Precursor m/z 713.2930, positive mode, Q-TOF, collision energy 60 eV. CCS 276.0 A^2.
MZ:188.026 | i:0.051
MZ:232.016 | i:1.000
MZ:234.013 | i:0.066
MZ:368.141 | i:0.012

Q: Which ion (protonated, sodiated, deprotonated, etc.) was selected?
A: [2M+Na]+
Q: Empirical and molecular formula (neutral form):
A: C18H23N3O2S
Q: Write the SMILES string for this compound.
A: Cn1cc(-c2nc(C(=O)OC3CC4CCC3(C)C4(C)C)cs2)cn1
